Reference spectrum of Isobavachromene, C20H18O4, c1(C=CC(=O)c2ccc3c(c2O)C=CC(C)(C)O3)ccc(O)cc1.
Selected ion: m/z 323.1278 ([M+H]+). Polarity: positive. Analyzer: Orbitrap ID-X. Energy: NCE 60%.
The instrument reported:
```
91.054  20% [C7H7+]
95.013  7%
109.065  10%
119.049  19% [C8H7O+]
119.085  13% [C9H11+]
129.070  17% [C10H9+]
133.028  8% [C8H5O2+]
147.044  21% [C9H7O2+]
147.080  27% [C10H11O+]
149.023  19%
151.039  14%
160.052  13% [C10H8O2+]
161.023  73% [C9H5O3+]
161.060  21% [C10H9O2+]
163.039  10% [C9H7O3+]
167.034  24%
175.039  9% [C10H7O3+]
175.075  13% [C11H11O2+]
185.059  24% [C12H9O2+]
203.070  100% [C12H11O3+]
```
